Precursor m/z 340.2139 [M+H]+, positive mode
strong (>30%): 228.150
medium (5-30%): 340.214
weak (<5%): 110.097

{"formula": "C19H25N5O", "precursor_ion": "C19H26N5O+", "fragments": "228.150 C14H18N3+", "smiles": "CC(C)c1noc(C(C)N2CCC(c3nc4ccccc4[nH]3)CC2)n1", "instrument": "Bruker timsTOF Pro 2", "collision_energy": "20 eV", "ccs": "182.0"}
